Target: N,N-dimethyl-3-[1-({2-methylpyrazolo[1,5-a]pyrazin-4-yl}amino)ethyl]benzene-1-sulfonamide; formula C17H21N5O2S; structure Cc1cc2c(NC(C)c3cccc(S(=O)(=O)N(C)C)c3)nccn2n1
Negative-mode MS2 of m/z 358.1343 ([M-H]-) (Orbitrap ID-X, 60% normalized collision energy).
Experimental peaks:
mass_to_charge=63.962, h=367; mass_to_charge=64.970, h=421; mass_to_charge=91.030, h=33; mass_to_charge=106.041, h=1000; mass_to_charge=108.012, h=661; mass_to_charge=132.056, h=73
mass_to_charge=146.072, h=32; mass_to_charge=147.067, h=227; mass_to_charge=173.083, h=44; mass_to_charge=235.098, h=129; mass_to_charge=253.109, h=71; mass_to_charge=299.060, h=77
